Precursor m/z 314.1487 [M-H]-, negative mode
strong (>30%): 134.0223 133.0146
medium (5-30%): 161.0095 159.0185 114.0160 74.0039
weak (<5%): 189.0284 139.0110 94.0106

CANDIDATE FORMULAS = C15H20F3N3O (+0.4 ppm), C17H24ClF2N (-1.8 ppm), C13H25F3NO2P (-4.8 ppm), C10H23F2N5O2S (+6.1 ppm), C8H23FN7O3P (-7.7 ppm); 32 CHNOPSFCl formulas within 10 ppm
FORMULA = C15H20F3N3O
PRECURSOR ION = C15H19F3N3O-
FRAGMENTS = 189.0284 C7H4F3N2O-; 161.0095 C6H2F3NO-; 159.0185 C6H2F3N2-; 134.0223 C5H3F3N-; 133.0146 C5H2F3N-; 114.0160 C5H2F2N-; 74.0039 C5N-
SMILES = O=C(NCC1CCN(C2CC2)CC1)c1c[nH]c(C(F)(F)F)c1
INSTRUMENT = Bruker timsTOF Pro 2
COLLISION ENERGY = 60 eV
CCS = 181.8
